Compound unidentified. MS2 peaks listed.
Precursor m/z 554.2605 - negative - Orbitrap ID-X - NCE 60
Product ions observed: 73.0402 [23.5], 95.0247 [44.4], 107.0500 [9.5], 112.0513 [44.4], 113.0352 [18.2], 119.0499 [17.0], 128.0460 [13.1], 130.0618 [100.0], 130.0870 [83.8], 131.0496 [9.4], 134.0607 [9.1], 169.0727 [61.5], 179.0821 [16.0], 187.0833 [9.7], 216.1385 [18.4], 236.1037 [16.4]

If [M-H]- is correct, the neutral compound is 554.2605 + 1.0073 = 555.2678 Da.
5 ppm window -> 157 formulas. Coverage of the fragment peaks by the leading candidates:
C23H37F4N5O6 -0.4 ppm, 100%
C22H38N9O6P -0.9 ppm, 100%
C23H38ClN9O5 -1.2 ppm, 100%
C28H37N5O7 -2.7 ppm, 100%
Rather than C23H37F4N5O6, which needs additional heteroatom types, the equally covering C28H37N5O7 is selected (-2.7 ppm, RDBE 13).
Subformula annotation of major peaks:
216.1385 C14H18NO-, loss of C14H18N4O6
169.0727 C6H9N4O2-, loss of C22H27NO5
130.0870 C6H12NO2-, loss of C22H24N4O5
130.0618 C4H8N3O2-, loss of C24H28N2O5
112.0513 C4H6N3O-, loss of C24H30N2O6
95.0247 C4H3N2O-, loss of C24H33N3O6
73.0402 C2H5N2O-, loss of C26H31N3O6
Organisms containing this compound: Mytilus edulis
Pretty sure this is Leu-enkephalin, C28H37N5O7, SMILES CC(C)CC(NC(=O)C(Cc1ccccc1)NC(=O)CNC(=O)CNC(=O)C(N)Cc1ccc(O)cc1)C(=O)O.
